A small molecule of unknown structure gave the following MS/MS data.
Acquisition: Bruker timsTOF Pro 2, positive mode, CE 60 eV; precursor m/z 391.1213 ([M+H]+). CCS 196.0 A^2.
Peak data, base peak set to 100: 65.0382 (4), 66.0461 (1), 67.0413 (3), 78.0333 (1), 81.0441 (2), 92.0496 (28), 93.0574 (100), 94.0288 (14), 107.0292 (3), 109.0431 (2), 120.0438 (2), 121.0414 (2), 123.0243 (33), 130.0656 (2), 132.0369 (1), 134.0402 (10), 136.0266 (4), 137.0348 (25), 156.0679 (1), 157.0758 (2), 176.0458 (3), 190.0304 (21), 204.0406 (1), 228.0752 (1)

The [M+H]+ assignment implies a neutral mass of 391.1213 - 1.0073 = 390.1140 Da.
Elemental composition C21H15FN4O3 (+3.1 ppm, RDBE 16), picked from 159 formulas within 10 ppm.
Major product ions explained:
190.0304 C10H5FNO2+, loss of C11H11N3O
137.0348 C6H5N2O2+, loss of C15H11FN2O
136.0266 C6H4N2O2+, loss of C15H12FN2O
134.0402 C8H5FN+, loss of C13H11N3O3
94.0288 C5H4NO+, loss of C16H12FN3O2
92.0496 C6H6N+, loss of C15H10FN3O3
67.0413 C4H5N+, loss of C17H11FN3O3
Each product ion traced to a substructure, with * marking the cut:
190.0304 *C(=O)c1cc(-c2ccccc2F)on1
137.0348 *Oc1cccnc1NC(*)=O
136.0266 *Oc1cccnc1NC(*)=O
94.0288 *Oc1cccnc1*
Identified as c1cc(COc2cccnc2NC(=O)c2cc(-c3ccccc3F)on2)ccn1 (molecular formula C21H15FN4O3).
